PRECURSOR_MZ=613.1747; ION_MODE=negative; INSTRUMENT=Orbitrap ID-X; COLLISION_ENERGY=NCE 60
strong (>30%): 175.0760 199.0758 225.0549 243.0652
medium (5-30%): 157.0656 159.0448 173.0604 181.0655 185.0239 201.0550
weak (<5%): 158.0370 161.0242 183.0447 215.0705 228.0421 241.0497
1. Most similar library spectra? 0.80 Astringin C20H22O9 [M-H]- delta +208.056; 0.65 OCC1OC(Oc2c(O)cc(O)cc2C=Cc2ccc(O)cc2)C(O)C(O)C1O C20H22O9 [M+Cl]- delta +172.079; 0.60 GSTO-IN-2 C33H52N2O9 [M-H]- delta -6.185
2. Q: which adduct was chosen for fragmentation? [M+HCOO]-
3. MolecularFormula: C26H32O14
4. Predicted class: Phenylpropanoids and polyketides > Stilbenes > Stilbene glycosides
5. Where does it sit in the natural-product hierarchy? Shikimates and Phenylpropanoids > Stilbenoids
6. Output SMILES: C(=Cc1cc(O)cc(OC2OC(CO)C(O)C(O)C2O)c1)c1ccc(OC2OC(CO)C(O)C(O)C2O)cc1O
7. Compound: Mulberroside A
8. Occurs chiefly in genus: Morus
